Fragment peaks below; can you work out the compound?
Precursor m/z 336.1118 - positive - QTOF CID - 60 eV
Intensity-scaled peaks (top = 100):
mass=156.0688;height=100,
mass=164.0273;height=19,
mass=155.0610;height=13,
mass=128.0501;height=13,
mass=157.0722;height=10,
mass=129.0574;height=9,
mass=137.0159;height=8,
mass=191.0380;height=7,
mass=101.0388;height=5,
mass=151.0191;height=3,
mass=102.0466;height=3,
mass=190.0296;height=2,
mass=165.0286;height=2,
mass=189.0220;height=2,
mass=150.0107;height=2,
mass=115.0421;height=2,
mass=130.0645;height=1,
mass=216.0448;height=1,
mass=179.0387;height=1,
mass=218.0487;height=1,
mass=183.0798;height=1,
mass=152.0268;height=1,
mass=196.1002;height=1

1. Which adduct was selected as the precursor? [M+H]+
2. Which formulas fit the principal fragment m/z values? 191.0380 C10H8ClN2+; 156.0688 C10H8N2+; 155.0610 C10H7N2+; 128.0501 C9H6N+
3. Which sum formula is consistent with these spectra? C16H18ClN3O3
4. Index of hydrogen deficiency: 9
5. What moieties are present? ester; amide; benzene ring; imidazole; aryl chloride
6. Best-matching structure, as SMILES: CC(=O)OC(C)(C)C(=O)NCc1c(Cl)cccc1-n1ccnc1
7. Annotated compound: 1-({[2-chloro-6-(1H-imidazol-1-yl)phenyl]methyl}carbamoyl)-1-methylethyl acetate
